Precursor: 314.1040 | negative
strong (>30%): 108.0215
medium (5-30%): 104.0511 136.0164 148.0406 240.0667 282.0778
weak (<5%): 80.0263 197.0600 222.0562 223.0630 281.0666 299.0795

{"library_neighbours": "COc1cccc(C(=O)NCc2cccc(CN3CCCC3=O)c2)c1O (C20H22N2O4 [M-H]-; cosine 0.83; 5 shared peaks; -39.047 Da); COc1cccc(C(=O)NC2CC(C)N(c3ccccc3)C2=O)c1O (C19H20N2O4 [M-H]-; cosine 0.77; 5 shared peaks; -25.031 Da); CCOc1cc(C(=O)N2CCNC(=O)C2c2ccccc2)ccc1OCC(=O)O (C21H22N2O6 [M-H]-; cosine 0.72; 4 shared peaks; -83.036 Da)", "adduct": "[M-H]-", "formula": "C17H17NO5", "precursor_ion": "C17H16NO5-", "groups": "ester; amide; phenol; methoxy; benzene ring", "smiles": "COC(=O)c1ccc(CNC(=O)c2cccc(OC)c2O)cc1", "instrument": "Bruker timsTOF Pro 2", "collision_energy": "40 eV", "ccs": "181.4"}
